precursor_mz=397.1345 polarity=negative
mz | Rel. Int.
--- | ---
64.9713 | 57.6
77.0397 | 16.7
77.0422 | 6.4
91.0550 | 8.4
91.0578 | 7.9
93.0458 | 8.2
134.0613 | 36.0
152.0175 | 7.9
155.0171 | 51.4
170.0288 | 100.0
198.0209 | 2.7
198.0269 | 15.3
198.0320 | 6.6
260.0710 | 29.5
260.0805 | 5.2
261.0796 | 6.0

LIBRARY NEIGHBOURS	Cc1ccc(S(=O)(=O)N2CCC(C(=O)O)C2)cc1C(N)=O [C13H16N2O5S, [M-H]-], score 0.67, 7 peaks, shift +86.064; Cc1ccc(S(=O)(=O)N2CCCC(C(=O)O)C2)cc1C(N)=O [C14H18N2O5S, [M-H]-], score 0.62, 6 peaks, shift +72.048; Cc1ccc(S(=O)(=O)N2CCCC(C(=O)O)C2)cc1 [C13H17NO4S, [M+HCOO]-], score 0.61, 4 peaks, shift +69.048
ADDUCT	[M-H]-
CANDIDATE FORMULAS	C20H22N4O3S (+1.3 ppm), C13H25F3O10 (+4.5 ppm), C13H25ClFN6O3P (+4.9 ppm), C17H32Cl2N2S2 (+8.5 ppm), C11H25ClF2N4O7 (+9.5 ppm); 144 CHNOPSFCl formulas within 10 ppm
FORMULA	C20H22N4O3S
FRAGMENTS	170.0288 C7H8NO2S-; 155.0171 C7H7O2S-; 64.9713 HO2S-
SMILES	Cc1ccc(S(=O)(=O)NCc2ccccc2)cc1C(=O)NC(C)c1ncc[nH]1
INSTRUMENT	Bruker timsTOF Pro 2
COLLISION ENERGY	60 eV
CCS	186.9
